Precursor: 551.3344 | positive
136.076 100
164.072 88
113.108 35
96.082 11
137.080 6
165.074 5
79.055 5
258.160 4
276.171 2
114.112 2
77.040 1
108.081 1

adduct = [2M+H]+
formula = C15H21N3O2
precursor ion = C30H43N6O4+
smiles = Cc1cc(C)c(CC(=O)N2CC3CCC3(N)C2)c(=O)[nH]1
instrument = Bruker timsTOF Pro 2
collision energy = 60 eV
ccs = 215.7
